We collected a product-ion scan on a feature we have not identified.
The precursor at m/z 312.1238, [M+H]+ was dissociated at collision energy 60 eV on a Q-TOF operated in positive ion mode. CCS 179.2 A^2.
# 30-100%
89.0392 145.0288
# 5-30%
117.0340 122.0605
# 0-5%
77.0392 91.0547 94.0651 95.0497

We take [M+H]+, so the intact neutral weighs 312.1238 - 1.0073 = 311.1165 Da.
Formula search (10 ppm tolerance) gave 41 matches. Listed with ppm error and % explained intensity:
C11H17N7O2S +0.3 ppm, 100%
C15H18FNO5 -1.2 ppm, 100%
C18H17NO4 +2.5 ppm, 100%
C13H18ClN5O2 +5.2 ppm, 100%
C16H14FN5O -5.5 ppm, 100%
Equal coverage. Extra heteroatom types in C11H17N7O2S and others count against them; C18H17NO4 stands (+2.5 ppm, RDBE 11).
My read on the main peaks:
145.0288 C9H5O2+, loss of C9H13NO2
122.0605 C7H8NO+, loss of C11H10O3
117.0340 C8H5O+, loss of C10H13NO3
89.0392 C7H5+, loss of C11H13NO4
77.0392 C6H5+, loss of C12H13NO4; phenyl
Explained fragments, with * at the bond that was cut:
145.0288 *C(=O)c1coc2ccccc12
122.0605 *Nc1ccc(O*)c(C)c1
117.0340 *c1coc2ccccc12
89.0392 *c1ccc(*)c(C)c1
Identity: N-[4-(2-hydroxyethoxy)-3-methylphenyl]-1-benzofuran-3-carboxamide, C18H17NO4, structure Cc1cc(NC(=O)c2coc3ccccc23)ccc1OCCO.
